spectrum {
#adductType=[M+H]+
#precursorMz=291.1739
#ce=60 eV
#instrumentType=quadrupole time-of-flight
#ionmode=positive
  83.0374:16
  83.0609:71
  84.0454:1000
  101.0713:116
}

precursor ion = C13H27N2O3S+
fragments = 101.0713 C4H9N2O+; 84.0454 C4H6NO+; 83.0609 C4H7N2+
formula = C13H26N2O3S
groups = lactam, sulfonamide
smiles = CC(C)(C)CS(=O)(=O)NC1CC(=O)N(C(C)(C)C)C1
